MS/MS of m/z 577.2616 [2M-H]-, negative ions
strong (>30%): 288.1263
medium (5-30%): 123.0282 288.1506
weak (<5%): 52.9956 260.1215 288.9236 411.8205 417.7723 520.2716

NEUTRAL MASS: 289.1339
FORMULA: C14H16FN5O
INSTRUMENT: Bruker timsTOF Pro 2
COLLISION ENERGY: 40 eV
CCS: 288.3
